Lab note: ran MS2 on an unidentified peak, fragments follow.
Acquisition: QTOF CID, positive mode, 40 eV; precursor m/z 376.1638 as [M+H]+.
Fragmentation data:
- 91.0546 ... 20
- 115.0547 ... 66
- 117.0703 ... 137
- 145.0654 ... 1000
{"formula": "C20H20F3N3O", "smiles": "O=C(c1ccc2c(c1)CCC2)N1CCN(c2ccc(C(F)(F)F)cn2)CC1", "name": "1-(2,3-dihydro-1H-indene-5-carbonyl)-4-[5-(trifluoromethyl)pyridin-2-yl]piperazine"}
